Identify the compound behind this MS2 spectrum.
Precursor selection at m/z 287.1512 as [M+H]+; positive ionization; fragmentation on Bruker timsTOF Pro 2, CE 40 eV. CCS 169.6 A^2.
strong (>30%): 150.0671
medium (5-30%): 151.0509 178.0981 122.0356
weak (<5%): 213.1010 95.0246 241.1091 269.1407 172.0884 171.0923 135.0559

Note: [M+H]+ assumed; M = 287.1512 - 1.0073 = 286.1439 Da.
Elemental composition C15H18N4O2 (+3.3 ppm, RDBE 9), picked from 22 formulas within 10 ppm.
Peak-by-peak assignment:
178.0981 C9H12N3O+, loss of C6H7NO
151.0509 C7H7N2O2+, loss of C8H12N2
150.0671 C7H8N3O+, loss of C8H11NO
122.0356 C5H4N3O+, loss of C10H15NO
Substructures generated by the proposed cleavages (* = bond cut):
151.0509 *C(=O)c1cc2n(n1)CCCO2
Formula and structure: C15H18N4O2; CCN(C(=O)c1cc2n(n1)CCCO2)c1cccnc1C
